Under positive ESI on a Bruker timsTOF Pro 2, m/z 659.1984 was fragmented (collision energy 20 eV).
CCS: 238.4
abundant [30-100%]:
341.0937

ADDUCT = [2M+Na]+
NEUTRAL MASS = 318.1038
FORMULA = C16H18N2O3S
